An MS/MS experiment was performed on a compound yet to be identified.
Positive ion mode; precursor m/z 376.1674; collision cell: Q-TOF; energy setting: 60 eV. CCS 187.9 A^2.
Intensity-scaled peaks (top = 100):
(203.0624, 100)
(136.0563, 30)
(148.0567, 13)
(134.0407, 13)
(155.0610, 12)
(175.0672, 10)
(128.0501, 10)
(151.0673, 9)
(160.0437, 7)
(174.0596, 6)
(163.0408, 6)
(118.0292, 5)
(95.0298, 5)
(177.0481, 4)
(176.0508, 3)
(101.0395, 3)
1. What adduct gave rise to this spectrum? [M+H]+
2. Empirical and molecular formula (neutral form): C19H22FN3O4
3. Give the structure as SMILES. Cc1c(C(=O)N(CCC(=O)O)C2CCOCC2)cnn1-c1ccccc1F
4. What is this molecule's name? 3-{1-[1-(2-fluorophenyl)-5-methyl-1H-pyrazol-4-yl]-N-(oxan-4-yl)formamido}propanoic acid
